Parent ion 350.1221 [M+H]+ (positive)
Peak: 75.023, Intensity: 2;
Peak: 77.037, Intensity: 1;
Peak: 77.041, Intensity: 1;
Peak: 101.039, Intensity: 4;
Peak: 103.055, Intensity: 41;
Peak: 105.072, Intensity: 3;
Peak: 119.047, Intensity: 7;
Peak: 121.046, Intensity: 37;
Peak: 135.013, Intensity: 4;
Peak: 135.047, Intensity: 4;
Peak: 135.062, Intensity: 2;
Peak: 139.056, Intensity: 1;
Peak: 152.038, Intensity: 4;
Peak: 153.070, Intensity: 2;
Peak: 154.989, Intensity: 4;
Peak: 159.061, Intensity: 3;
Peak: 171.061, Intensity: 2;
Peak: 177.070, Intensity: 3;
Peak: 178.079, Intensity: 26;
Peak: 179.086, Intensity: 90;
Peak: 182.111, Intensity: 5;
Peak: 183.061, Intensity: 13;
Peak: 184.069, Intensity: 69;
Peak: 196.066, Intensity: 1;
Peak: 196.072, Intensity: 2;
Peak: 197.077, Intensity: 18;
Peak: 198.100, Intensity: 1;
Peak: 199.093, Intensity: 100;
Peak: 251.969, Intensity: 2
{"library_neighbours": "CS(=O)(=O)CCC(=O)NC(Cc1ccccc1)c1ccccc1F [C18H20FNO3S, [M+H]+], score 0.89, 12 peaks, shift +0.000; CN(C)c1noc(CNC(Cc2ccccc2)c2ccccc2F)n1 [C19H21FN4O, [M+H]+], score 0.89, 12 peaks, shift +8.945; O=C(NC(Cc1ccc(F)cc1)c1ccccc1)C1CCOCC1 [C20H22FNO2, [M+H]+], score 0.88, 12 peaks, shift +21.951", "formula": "C18H20FNO3S", "fragments": "199.093 C14H12F+; 197.077 C14H10F+; 179.086 C14H11+; 121.046 C8H6F+; 103.055 C8H7+", "smiles": "CCS(=O)(=O)CC(=O)NC(Cc1ccccc1)c1ccccc1F", "name": "2-(ethanesulfonyl)-N-[1-(2-fluorophenyl)-2-phenylethyl]acetamide", "instrument": "Bruker timsTOF Pro 2", "collision_energy": "40 eV", "ccs": "183.3"}
